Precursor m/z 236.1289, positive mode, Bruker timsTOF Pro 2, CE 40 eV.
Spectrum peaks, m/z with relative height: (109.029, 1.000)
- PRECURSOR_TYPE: [M+H-H2O]+
- Candidate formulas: C10H20FNO5 (-1.4 ppm), C13H19NO4 (+3.1 ppm), C11H21F2NOS (+3.9 ppm); 10 CHNOPSFCl formulas within 10 ppm
- Deduce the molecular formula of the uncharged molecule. C13H19NO4
- Peak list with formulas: 109.029 C6H5O2+
- Sum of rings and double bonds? 5
- SMILES: Cc1ccoc1C(=O)N(CCC(=O)O)CC(C)C
